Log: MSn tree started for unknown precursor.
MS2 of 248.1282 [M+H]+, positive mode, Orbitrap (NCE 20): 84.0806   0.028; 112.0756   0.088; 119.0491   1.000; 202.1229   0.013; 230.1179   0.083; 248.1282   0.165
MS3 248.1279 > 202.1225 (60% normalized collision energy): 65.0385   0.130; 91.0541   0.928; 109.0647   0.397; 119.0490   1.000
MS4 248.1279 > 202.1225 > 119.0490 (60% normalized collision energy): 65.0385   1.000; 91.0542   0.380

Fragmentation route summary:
C14H18NO3+ -(CH2O2)-> C13H16NO+ -(C5H9N)-> C8H7O+
Which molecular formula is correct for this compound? C14H17NO3. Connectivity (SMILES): Cc1ccc(C(=O)N2CCCC(C(=O)O)C2)cc1.
